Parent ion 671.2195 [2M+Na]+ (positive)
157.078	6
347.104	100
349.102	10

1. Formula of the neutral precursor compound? C15H20N2O4S
2. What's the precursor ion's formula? C30H40N4NaO8S2+
3. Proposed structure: CN(C)C(=O)C1CCN(S(=O)(=O)c2cccc3c2OCC3)C1
4. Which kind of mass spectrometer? Bruker timsTOF Pro 2
5. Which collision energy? 60 eV
6. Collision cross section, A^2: 250.8
